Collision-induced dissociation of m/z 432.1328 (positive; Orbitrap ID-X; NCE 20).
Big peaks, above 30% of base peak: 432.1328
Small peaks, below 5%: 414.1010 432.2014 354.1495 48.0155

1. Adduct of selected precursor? [M+Na]+
2. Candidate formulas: C20H22F3N3OS (0.0 ppm), C13H22F2N7O4P (-0.8 ppm), C19H33Cl2NS2 (+1.1 ppm), C22H26ClF2NS (-1.7 ppm); 80 CHNOPSFCl formulas within 5 ppm
3. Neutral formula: C20H22F3N3OS
4. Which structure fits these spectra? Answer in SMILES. CC1CCCN(C(=O)C(C)Sc2nc(-c3ccccc3)cc(C(F)(F)F)n2)C1
